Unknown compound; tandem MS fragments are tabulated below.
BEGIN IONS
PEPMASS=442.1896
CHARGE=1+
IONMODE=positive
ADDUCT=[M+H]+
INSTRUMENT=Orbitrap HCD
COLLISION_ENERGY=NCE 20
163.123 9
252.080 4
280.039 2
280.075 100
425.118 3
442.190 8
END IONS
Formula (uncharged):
C22H27N5O3S
Best-matching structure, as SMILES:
CC(C)CN1C(=O)CSc2cnn(CC(=O)N3CCN(c4ccccc4)CC3)c(=O)c21
